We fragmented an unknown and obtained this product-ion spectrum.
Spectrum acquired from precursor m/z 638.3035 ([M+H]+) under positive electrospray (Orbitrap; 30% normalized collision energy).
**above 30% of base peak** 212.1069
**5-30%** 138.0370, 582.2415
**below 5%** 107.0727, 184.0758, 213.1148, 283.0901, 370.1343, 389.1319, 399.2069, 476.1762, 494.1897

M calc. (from [M+H]+): 638.3035 - 1.0073 = 637.2962 Da
Formula: C38H43N3O4S, -1.9 ppm, RDBE 19 (one of 267 candidates at 5 ppm).
Fragments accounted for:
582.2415 C34H36N3O4S+, loss of butene (C4H8)
212.1069 C14H14NO+, loss of C24H30N2O3S
107.0727 C7H9N+, loss of C31H35N2O4S
Structural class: Phenylpyridines
Top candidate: Fiboflapon, C38H43N3O4S, SMILES CCOc1ccc(-c2ccc(Cn3c(CC(C)(C)C(=O)O)c(SC(C)(C)C)c4cc(OCc5ccc(C)cn5)ccc43)cc2)cn1
